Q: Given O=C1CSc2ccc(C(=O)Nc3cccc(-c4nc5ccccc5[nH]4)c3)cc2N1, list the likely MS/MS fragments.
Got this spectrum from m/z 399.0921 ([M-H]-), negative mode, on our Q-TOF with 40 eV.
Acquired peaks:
234.0675 999
399.0921 172
164.0175 144
365.1026 114
191.0606 81
207.0805 67
122.0073 45
337.1075 44
Collision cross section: 206.8
